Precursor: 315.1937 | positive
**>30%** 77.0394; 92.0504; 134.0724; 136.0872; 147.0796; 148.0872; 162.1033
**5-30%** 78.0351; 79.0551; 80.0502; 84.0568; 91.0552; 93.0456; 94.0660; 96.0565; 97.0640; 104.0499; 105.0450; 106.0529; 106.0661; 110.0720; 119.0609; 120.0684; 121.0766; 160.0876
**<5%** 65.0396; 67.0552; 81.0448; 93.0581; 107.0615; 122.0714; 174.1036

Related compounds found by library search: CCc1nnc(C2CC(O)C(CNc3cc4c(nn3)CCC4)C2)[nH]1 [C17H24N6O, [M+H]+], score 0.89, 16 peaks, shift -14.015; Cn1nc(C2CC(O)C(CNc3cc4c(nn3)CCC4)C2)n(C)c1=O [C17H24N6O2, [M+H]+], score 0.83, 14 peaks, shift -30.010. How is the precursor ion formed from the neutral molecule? [M+H]+. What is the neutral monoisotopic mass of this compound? 314.1855. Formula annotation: C16H22N6O. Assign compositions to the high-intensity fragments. 148.0872 C8H10N3+, 136.0872 C7H10N3+, 134.0724 C7H8N3+. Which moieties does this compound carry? alcohol. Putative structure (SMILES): Cc1nnc(C2CC(O)C(CNc3cc4c(nn3)CCC4)C2)[nH]1. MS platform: Bruker timsTOF Pro 2. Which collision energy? 60 eV. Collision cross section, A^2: 182.4.
